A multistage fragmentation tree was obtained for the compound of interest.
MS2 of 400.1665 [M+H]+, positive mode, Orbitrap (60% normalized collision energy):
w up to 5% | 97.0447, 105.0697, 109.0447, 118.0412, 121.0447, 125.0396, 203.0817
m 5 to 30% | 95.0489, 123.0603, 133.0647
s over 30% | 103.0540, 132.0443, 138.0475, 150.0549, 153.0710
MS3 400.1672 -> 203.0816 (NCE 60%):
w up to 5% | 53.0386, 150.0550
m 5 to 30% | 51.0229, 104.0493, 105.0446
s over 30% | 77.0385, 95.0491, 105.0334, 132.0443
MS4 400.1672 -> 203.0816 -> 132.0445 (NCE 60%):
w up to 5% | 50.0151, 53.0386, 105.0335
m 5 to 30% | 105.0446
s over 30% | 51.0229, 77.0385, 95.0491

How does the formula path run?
C21H23FN3O4+ -(C10H12FNO2)-> C11H11N2O2+ -(C3H5NO)-> C8H6NO+
{"formula": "C21H22FN3O4", "smiles": "CCn1c(=O)c2ccccc2n(CC(=O)NC(C)c2cc(F)ccc2OC)c1=O"}
